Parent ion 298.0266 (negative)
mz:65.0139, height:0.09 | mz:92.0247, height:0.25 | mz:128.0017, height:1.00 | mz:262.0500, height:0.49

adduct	[M+Cl]-
formula	C11H10ClN5O
precursor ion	C11H10Cl2N5O-
smiles	Cc1ccc(NC(=O)Nc2cncc(Cl)n2)cn1
instrument	Orbitrap ID-X
collision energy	NCE 15/20/60 merged
